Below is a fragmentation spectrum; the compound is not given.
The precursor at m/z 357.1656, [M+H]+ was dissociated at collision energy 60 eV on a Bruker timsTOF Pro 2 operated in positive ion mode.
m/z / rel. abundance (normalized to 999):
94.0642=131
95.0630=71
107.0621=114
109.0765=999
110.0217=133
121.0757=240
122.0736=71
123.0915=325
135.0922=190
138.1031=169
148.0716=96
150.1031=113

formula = C15H19F3N6O
smiles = Cc1c(C2CNCC2C(=O)Nc2cnn(CC(F)(F)F)c2)cnn1C
